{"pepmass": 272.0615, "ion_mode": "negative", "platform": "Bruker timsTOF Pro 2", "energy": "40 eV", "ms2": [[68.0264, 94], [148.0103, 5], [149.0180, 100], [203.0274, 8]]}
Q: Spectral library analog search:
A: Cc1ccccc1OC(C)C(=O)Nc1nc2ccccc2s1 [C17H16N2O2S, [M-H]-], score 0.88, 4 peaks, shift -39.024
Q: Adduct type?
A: [M-H]-
Q: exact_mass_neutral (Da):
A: 273.0684
Q: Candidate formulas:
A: C12H11N5OS (+1.3 ppm), C8H14ClF2N3O3 (-1.5 ppm), C9H18ClFNO3P (-3.3 ppm), C7H6F3N9 (-3.8 ppm); 32 CHNOPSFCl formulas within 10 ppm
Q: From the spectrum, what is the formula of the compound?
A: C12H11N5OS
Q: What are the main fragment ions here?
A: 203.0274 C10H7N2OS-; 149.0180 C7H5N2S-; 68.0264 C2H2N3-
Q: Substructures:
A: amide, benzene ring, thiazole
Q: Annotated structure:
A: O=C(CCn1cncn1)Nc1nc2ccccc2s1
Q: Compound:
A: N-(1,3-benzothiazol-2-yl)-3-(1H-1,2,4-triazol-1-yl)propanamide
